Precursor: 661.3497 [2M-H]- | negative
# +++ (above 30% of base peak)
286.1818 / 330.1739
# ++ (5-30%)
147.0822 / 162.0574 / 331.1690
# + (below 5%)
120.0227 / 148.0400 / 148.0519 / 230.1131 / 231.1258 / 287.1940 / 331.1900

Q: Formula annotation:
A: C19H25NO4
Q: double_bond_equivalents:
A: 8
Q: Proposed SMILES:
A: O=C(O)CC1CCCN(C(=O)c2ccc(OCC3CC3)cc2)CC1
Q: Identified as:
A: 2-{1-[4-(cyclopropylmethoxy)benzoyl]azepan-4-yl}acetic acid
Q: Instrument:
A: Bruker timsTOF Pro 2
Q: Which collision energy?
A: 60 eV
Q: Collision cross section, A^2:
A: 252.8
